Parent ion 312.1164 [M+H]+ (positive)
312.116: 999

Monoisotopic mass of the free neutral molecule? 311.1092. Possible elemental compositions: C17H17N3OS (-0.4 ppm), C15H19FNO3P (+1.5 ppm), C11H20Cl2FN5 (+3.7 ppm); 18 CHNOPSFCl formulas within 5 ppm. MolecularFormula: C17H17N3OS. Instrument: Orbitrap ID-X. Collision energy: NCE 20.
